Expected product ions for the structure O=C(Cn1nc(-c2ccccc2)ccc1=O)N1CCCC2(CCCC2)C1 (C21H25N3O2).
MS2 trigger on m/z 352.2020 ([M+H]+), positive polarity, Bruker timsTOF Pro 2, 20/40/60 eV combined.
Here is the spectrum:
130.0658:12 140.1441:76[C9H18N+] 157.0747:23 185.0720:100[C11H9N2O+] 213.0667:53[C12H9N2O2+] 352.2033:8[C21H26N3O2+]
